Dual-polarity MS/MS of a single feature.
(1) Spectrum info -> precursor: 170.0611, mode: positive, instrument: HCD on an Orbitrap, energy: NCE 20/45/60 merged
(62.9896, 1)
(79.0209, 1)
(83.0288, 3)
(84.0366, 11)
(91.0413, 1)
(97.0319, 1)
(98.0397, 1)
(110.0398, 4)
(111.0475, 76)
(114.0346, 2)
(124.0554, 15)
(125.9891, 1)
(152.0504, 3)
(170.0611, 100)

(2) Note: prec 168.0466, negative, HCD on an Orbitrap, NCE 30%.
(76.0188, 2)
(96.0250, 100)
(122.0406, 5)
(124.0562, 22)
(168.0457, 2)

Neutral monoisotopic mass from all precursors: 169.0538 from 170.0611 as [M+H]+, 169.0539 from 168.0466 as [M-H]-.
1. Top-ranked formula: C8H8FNO2
2. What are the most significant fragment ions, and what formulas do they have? from the [M-H]- precursor, 124.0562 C7H7FN-, 122.0406 C7H5FN-, 96.0250 C5H3FN-
3. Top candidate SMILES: O=C(O)CCc1cncc(F)c1
